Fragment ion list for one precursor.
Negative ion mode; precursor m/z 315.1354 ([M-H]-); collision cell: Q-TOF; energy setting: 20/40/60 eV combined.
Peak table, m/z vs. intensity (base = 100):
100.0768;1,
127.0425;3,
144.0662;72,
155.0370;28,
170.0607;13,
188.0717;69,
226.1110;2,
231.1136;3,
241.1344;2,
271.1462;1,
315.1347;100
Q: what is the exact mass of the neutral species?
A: 316.1423
Q: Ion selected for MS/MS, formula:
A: C17H19N2O4-
Q: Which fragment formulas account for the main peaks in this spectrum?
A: 231.1136 C13H15N2O2-; 170.0607 C11H8NO-; 144.0662 C6H10NO3-; 127.0425 C9H5N-
Q: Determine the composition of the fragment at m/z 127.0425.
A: C9H5N-
Q: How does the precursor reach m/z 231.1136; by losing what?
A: C4H4O2
Q: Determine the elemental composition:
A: C17H20N2O4
Q: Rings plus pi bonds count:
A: 9
Q: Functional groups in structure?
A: carboxylic acid; amide; benzene ring; indole; morpholine
Q: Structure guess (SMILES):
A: Cn1cc(CC(=O)N2CCOC(CC(=O)O)C2)c2ccccc21
